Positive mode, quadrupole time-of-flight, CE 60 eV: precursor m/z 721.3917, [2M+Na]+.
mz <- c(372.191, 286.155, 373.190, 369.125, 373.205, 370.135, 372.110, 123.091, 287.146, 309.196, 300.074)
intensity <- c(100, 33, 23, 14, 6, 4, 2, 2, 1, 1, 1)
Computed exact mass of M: 349.2002. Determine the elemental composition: C18H27N3O4. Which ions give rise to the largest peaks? 286.155 C16H20N3O2+. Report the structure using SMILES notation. CC(C)OC(=O)N1CCC(NC(=O)NC2CCCc3occc32)CC1. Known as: propan-2-yl 4-{[(4,5,6,7-tetrahydro-1-benzofuran-4-yl)carbamoyl]amino}piperidine-1-carboxylate.
